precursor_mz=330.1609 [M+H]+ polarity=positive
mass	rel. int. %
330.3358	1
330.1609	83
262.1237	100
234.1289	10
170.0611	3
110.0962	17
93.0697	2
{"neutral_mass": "329.1540", "candidate_formulas": "C18H20FN3O2 (-1.0 ppm), C12H28ClN3O3S (-1.1 ppm), C19H24NO2P (-2.6 ppm); 21 CHNOPSFCl formulas within 5 ppm", "formula": "C18H20FN3O2", "fragments": "262.1237 C15H17FNO2+; 234.1289 C14H17FNO+; 170.0611 C8H9FNO2+; 110.0962 C7H12N+", "groups": "amide; benzene ring; piperidine; pyrrolidine; pyrazole; aryl fluoride", "smiles": "O=C(COc1ccccc1F)N1C2CCC1CC(n1cccn1)C2", "instrument": "Orbitrap ID-X", "collision_energy": "NCE 20"}
